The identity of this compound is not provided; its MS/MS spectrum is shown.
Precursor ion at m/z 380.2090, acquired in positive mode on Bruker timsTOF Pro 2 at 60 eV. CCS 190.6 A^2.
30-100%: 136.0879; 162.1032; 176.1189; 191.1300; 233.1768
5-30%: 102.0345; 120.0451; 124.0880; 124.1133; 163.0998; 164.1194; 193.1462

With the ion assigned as [M+H]+, the free molecule has mass 380.2090 - 1.0073 = 379.2017.
Only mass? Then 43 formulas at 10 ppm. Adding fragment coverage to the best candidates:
C21H25N5O2 +2.4 ppm, 100%
C16H26ClN9 +4.6 ppm, 100%
C16H23F2N9 -7.2 ppm, 100%
C21H25N5O2 and C16H26ClN9 tie on the fragments. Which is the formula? C21H25N5O2 (+2.4 ppm, RDBE 12).
Diagnostic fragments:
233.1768 C13H21N4+, loss of C8H5NO2
191.1300 C10H15N4+, loss of C11H11NO2
176.1189 C10H14N3+, loss of C11H12N2O2
163.0998 C8H11N4+, loss of C13H15NO2
162.1032 C9H12N3+, loss of C12H14N2O2
136.0879 C7H10N3+, loss of C14H16N2O2
120.0451 C7H6NO+, loss of C14H20N4O
Fragment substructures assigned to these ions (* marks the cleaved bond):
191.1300 *N1CCCC(c2n[nH]c(C3CC3)n2)C1
176.1189 *CCCC(C*)c1n[nH]c(C2CC2)n1
120.0451 *Oc1ccc(C#N)cc1
The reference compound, N#Cc1ccc(OC(C)(C)C(=O)N2CCCC(c3n[nH]c(C4CC4)n3)C2)cc1, has the formula C21H25N5O2.
